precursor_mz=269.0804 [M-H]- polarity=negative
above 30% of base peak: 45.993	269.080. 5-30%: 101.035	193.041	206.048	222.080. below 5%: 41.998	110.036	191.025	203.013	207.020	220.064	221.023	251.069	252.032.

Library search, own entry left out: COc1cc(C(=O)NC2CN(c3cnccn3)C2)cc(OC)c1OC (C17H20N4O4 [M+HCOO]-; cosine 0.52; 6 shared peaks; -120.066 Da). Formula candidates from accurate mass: C9H11FN6O3 (0.0 ppm), C10H23O2PS2 (-0.1 ppm), C10H19ClO6 (+2.4 ppm), C11H15ClN4O2 (-2.5 ppm), C9H19O7P (+3.1 ppm); 17 CHNOPSFCl formulas within 5 ppm. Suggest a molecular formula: C11H15ClN4O2. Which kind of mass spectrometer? Orbitrap ID-X, MSn scans merged into one pseudo-MS2. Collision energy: merged NCE 15/20/40/60.
